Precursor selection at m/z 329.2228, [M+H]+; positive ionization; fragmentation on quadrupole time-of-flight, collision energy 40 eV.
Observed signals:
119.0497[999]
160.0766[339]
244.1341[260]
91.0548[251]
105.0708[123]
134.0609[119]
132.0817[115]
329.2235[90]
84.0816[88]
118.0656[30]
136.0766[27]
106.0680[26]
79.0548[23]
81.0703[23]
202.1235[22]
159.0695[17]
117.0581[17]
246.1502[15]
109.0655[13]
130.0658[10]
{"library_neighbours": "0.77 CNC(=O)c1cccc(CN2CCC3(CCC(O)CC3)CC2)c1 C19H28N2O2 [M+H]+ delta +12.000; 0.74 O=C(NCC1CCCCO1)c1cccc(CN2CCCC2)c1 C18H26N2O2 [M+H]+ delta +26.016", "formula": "C20H28N2O2", "smiles": "O=C(NC1COCC1C1CC1)c1cccc(CN2CCCCC2)c1"}
